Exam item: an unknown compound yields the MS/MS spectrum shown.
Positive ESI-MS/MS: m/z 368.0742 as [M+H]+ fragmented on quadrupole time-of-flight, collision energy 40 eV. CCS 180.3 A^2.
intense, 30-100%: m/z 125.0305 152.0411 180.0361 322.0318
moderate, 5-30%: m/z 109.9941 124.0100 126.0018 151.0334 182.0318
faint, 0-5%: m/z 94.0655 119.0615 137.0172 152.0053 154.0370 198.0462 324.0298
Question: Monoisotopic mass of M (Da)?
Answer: 367.0660
Question: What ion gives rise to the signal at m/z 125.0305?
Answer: C6H7NS+
Question: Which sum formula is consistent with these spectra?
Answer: C15H17N3O4S2
Question: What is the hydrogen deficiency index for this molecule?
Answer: 9
Question: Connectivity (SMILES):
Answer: c1(C(=O)OCC)nc2c(s1)N(S(=O)(=O)c1cccnc1)CCCC2
